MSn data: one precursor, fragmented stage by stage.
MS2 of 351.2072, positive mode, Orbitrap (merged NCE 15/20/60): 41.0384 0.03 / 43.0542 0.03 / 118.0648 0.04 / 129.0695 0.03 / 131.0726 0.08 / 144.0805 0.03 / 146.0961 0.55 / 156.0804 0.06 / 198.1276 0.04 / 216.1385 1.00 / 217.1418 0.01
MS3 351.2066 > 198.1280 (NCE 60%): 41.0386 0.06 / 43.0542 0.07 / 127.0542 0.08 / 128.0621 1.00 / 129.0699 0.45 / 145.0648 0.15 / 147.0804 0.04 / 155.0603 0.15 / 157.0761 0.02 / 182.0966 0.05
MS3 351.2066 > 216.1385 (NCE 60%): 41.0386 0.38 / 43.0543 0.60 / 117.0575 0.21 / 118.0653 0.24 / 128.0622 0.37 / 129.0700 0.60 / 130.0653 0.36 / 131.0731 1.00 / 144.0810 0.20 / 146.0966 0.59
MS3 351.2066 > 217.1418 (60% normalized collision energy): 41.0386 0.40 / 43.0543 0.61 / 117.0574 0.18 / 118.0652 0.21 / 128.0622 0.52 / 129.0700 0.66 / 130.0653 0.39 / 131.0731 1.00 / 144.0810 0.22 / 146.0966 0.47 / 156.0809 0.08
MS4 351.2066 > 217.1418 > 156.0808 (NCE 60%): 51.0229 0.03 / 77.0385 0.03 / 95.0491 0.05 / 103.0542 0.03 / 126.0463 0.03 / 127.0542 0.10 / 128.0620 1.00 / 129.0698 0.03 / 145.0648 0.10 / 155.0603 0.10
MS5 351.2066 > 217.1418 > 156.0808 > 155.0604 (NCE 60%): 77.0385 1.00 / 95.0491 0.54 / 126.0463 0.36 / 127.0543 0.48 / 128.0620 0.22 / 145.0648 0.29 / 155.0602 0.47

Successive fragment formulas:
C22H27N2O2+ -(C8H11NO2)-> C14H16N+
C22H27N2O2+ -(C8H9NO)-> C14H18NO+
1. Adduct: [M+H]+
2. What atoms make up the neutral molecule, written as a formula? C22H26N2O2
3. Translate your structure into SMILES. CC(=O)N(c1ccccc1)C1CC(C)N(C(=O)C(C)C)c2ccccc21
